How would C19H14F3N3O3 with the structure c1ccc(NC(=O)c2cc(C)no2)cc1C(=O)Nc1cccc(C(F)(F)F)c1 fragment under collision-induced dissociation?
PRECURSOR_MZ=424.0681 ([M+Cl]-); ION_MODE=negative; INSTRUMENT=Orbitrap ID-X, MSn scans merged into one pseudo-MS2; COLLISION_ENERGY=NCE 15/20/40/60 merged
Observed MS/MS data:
41.003/0.029
41.998/0.126
92.050/0.090
118.030/0.026
160.038/0.061
186.017/0.148
305.053/0.632
388.090/1.000
424.066/0.027
